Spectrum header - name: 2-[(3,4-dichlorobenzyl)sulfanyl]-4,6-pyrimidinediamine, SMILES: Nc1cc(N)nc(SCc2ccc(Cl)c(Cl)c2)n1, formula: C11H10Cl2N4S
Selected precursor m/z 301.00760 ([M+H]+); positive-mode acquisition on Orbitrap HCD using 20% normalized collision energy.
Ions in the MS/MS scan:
{158.97620 <0.513> [C7H5Cl2+] 230.06211 <0.048> [C11H10N4S+] 265.03086 <0.147> [C11H10ClN4S+] 301.00762 <1.000> [C11H11Cl2N4S+]}
